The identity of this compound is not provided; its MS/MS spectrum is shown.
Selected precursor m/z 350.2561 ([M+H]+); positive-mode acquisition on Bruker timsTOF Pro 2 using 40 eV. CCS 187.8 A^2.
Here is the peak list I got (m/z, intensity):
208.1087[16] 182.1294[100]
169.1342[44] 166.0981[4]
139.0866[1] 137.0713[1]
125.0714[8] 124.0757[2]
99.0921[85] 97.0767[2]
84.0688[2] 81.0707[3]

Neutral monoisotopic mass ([M+H]+): 350.2561 - 1.0073 = 349.2488 Da
A 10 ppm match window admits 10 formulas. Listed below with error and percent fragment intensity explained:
C15H32FN5O3 -0.3 ppm, 95%
C18H31N5O2 +3.0 ppm, 100%
C13H29F2N9 -7.4 ppm, 92%
Best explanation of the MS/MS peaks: C18H31N5O2 (+3.0 ppm, RDBE 6).
Interpreting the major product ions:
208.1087 C10H14N3O2+, loss of C8H18N2
182.1294 C9H16N3O+, loss of C9H16N2O
169.1342 C9H17N2O+, loss of C9H15N3O
125.0714 C6H9N2O+, loss of C12H23N3O
99.0921 C5H11N2+, loss of C13H21N3O2
Hence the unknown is Cc1cc(CN2CCN(C(=O)NCC3(N(C)C)CCCC3)CC2)no1, corresponding to C18H31N5O2.
